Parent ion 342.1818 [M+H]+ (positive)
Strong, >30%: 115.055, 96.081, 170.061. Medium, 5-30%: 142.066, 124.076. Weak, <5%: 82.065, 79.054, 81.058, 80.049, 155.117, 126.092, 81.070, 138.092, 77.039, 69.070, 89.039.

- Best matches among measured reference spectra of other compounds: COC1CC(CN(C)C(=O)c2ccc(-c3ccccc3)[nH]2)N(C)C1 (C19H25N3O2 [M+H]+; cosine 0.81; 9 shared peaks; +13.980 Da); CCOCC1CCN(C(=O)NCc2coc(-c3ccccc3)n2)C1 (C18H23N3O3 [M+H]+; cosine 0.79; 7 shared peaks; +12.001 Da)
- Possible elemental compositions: C12H29ClN5O2P (-0.6 ppm), C19H23N3O3 (+1.7 ppm), C16H27ClF3NO (+3.5 ppm), C9H24FN9O2S (-3.7 ppm), C19H26ClF2N (+6.9 ppm); 40 CHNOPSFCl formulas within 10 ppm
- Proposed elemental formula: C19H23N3O3
- Major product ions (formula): 170.061 C11H8NO+; 142.066 C10H8N+; 124.076 C7H10NO+; 96.081 C6H10N+; 82.065 C5H8N+
- Output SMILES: CNC(=O)CC1(O)CCCN(C(=O)c2ccc(-c3ccccc3)[nH]2)C1
- Which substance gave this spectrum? 2-[3-hydroxy-1-(5-phenyl-1H-pyrrole-2-carbonyl)piperidin-3-yl]-N-methylacetamide
- Instrument: Bruker timsTOF Pro 2
- Which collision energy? 60 eV
- CCS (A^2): 185.6
